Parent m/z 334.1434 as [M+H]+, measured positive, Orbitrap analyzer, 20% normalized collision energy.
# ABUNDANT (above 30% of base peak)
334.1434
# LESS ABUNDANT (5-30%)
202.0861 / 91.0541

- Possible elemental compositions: C9H19F4N7S (+0.7 ppm), C21H19NO3 (-1.1 ppm), C15H20N5O2P (+2.0 ppm), C14H19N7OS (-3.2 ppm), C9H22F2N5O4P (-4.9 ppm); 28 CHNOPSFCl formulas within 5 ppm
- Formula: C21H19NO3
- Deduce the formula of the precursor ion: C21H20NO3+
- Peak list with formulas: 202.0861 C12H12NO2+, 91.0541 C7H7+
- Product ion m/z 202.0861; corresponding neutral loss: C9H8O
- Structural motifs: ester, ketone, benzene ring, pyridine
- Putative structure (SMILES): Cc1ccc2nc(C)cc(C(=O)OC(C)C(=O)c3ccccc3)c2c1
